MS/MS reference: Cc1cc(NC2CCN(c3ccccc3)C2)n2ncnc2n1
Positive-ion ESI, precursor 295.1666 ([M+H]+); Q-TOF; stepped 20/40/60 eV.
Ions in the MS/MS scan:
>30% at m/z 77.0390 [C6H5+], 104.0500 [C7H6N+], 146.0972 [C10H12N+], 295.1673 [C16H19N6+].
5-30% at m/z 130.0658 [C9H8N+], 135.0672 [C6H7N4+], 144.0813 [C10H10N+], 150.0781 [C6H8N5+].
